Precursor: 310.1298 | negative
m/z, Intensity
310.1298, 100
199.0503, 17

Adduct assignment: [M-H]-. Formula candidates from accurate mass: C11H18ClN9 (-0.9 ppm), C13H21ClF3N3 (-1.7 ppm), C16H17N5O2 (-3.7 ppm); 15 CHNOPSFCl formulas within 5 ppm. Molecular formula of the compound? C16H17N5O2. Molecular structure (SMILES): Cc1n[nH]c(C)c1NC(=O)CCc1nc(=O)c2ccccc2[nH]1. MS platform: Orbitrap ID-X. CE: 20% (normalized).
